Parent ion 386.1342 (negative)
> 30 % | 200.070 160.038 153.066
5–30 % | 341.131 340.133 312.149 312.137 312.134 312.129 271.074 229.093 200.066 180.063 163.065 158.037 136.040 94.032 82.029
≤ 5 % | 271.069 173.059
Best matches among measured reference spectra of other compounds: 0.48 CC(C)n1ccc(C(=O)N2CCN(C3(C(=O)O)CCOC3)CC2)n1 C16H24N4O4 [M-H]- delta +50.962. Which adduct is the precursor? [M+HCOO]-. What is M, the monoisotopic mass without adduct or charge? 341.1351. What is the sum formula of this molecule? C16H18F3N3O2. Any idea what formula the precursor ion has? C17H19F3N3O4-. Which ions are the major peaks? 200.070 C10H9F3N-; 160.038 C7H5F3N-; 153.066 C7H9N2O2-. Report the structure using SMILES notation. O=C1CCC(C(=O)N2CCN(c3ccc(C(F)(F)F)cc3)CC2)N1. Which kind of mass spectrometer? Bruker timsTOF Pro 2. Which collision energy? 40 eV. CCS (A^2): 191.7.
